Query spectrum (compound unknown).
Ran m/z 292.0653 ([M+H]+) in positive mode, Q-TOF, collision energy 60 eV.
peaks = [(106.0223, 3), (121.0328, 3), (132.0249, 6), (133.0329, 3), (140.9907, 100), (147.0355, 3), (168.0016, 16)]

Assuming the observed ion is [M+H]+, M is 292.0653 - 1.0073 = 291.0580 Da.
Formula: C14H11ClFN3O, +1.9 ppm, RDBE 10 (one of 48 candidates at 10 ppm).
Fragments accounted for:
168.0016 C8H4ClFN+, loss of C6H8N2O
133.0329 C8H4FN+, loss of C6H8ClN2O
132.0249 C8H3FN+, loss of C6H9ClN2O
The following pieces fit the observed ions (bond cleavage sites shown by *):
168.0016 *c1[nH]c2ccc(F)cc2c1Cl
133.0329 *c1[nH]c2ccc(F)cc2c1*
132.0249 *c1[nH]c2ccc(F)cc2c1*
The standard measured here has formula C14H11ClFN3O and structure c1cc2[nH]c(-c3nc(CC4CC4)no3)c(Cl)c2cc1F.
